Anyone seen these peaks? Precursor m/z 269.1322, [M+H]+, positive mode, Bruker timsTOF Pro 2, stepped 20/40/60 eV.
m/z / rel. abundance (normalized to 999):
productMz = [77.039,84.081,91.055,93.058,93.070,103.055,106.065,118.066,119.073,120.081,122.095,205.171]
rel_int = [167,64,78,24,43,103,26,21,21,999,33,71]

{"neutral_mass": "268.1245", "candidate_formulas": "C13H17F5 (-0.4 ppm), C13H20N2O2S (+1.4 ppm), C10H18F2N2O4 (+5.4 ppm); 19 CHNOPSFCl formulas within 10 ppm", "formula": "C13H20N2O2S", "precursor_ion": "C13H21N2O2S+", "fragments": "120.081 C8H10N+, 103.055 C8H7+, 91.055 C7H7+, 84.081 C5H10N+, 77.039 C6H5+", "diagnostic_ions": "84.081 = tetrahydropyridinium (piperidine type), 77.039 = phenyl", "groups": "aniline nitrogen, sulfonamide, benzene ring, piperidine", "smiles": "Cc1cccc(NS(=O)(=O)N2CCCCC2)c1C"}
